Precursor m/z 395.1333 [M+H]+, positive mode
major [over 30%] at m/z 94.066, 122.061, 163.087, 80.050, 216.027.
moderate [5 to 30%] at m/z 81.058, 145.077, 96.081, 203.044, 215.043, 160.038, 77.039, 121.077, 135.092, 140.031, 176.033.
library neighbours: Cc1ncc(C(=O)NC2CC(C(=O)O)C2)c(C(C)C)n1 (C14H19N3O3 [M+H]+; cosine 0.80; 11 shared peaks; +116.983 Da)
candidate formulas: C15H27ClN4O2S2 (-0.9 ppm), C18H17F3N4O3 (+1.9 ppm), C15H21ClF6N2O (+3.5 ppm), C12H27FN2O7S2 (+4.2 ppm), C14H23ClF4N2O4 (-5.6 ppm); 163 CHNOPSFCl formulas within 10 ppm
formula: C18H17F3N4O3
groups: amide, lactam, benzene ring, pyrimidine, trifluoromethyl
smiles: O=C(Nc1cc(C(F)(F)F)cc2c1OCC(=O)N2)c1cnc(C)nc1C(C)C
instrument: Bruker timsTOF Pro 2
collision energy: 60 eV
ccs: 196.0
